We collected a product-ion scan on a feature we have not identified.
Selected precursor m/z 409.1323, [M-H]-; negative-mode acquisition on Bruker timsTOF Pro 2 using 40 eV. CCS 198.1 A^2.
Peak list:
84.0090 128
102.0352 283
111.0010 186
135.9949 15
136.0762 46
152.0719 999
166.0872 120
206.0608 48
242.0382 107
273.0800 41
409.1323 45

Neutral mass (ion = [M-H]-): 409.1323 + 1.0073 = 410.1396 Da.
10 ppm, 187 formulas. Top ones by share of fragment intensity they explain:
C22H23N2O4P +0.1 ppm, 100%
C23H23ClN2O3 -0.4 ppm, 100%
C21H19FN4O4 +1.3 ppm, 100%
Fragments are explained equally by C23H23ClN2O3 and C22H23N2O4P; identified formula C23H23ClN2O3 (-0.4 ppm, RDBE 13).
How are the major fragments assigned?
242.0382 C14H9ClNO-, loss of C9H13NO2
206.0608 C14H8NO-, loss of C9H14ClNO2
166.0872 C9H12NO2-, loss of C14H10ClNO
152.0719 C8H10NO2-, loss of C15H12ClNO
111.0010 C6H4Cl-, loss of C17H18N2O3
102.0352 C7H4N-, loss of C16H18ClNO3
84.0090 C3H2NO2-, loss of C20H20ClNO
Structural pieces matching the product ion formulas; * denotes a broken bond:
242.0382 *C(=O)NC(c1ccccc1)c1ccc(Cl)cc1
206.0608 *C(=O)NC(c1ccccc1)c1ccc(*)cc1
166.0872 *CN1C(=O)CC2(CCCC2)C1=O
152.0719 *N1C(=O)CC2(CCCC2)C1=O
Result: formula C23H23ClN2O3, SMILES O=C(CN1C(=O)CC2(CCCC2)C1=O)NC(c1ccccc1)c1ccc(Cl)cc1
